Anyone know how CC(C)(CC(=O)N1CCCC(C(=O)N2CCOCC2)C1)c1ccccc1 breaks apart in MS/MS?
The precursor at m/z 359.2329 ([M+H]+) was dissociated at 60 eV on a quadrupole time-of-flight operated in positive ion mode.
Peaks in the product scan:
{"mz": [84.082,88.077,91.055,100.076,112.076,119.087,170.118,199.145], "I": [85,34,100,5,30,69,25,12], "annotation": ["C5H10N+","C4H10NO+","","C5H10NO+","C6H10NO+","C9H11+","C9H16NO2+","C10H19N2O2+"]}
CCS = 183.0
